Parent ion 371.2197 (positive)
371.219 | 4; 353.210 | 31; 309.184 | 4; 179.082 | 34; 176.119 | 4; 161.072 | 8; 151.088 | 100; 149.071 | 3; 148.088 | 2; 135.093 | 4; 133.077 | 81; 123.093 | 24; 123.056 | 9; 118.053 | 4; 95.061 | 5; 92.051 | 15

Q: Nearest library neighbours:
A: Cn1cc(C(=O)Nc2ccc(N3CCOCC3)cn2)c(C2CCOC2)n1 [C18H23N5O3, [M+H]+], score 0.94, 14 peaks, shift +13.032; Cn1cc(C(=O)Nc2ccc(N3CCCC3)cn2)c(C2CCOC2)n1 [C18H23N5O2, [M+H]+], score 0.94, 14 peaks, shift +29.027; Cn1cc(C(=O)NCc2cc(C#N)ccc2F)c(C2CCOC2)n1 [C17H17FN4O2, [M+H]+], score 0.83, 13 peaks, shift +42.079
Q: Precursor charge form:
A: [M+H]+
Q: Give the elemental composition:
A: C19H26N6O2
Q: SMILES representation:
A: CN1CCN(c2ccc(NC(=O)c3cn(C)nc3C3CCOC3)nc2)CC1
Q: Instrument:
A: Bruker timsTOF Pro 2
Q: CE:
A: 40 eV
Q: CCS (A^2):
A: 194.0
